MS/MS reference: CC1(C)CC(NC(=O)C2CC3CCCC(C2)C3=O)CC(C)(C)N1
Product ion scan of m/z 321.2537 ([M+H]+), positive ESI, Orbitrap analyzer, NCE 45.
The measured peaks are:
+++ (above 30% of base peak): [84.0804,58.0648,123.1164]
++ (5-30%): [248.1644,81.0695,321.2536]
+ (below 5%): [182.1173]
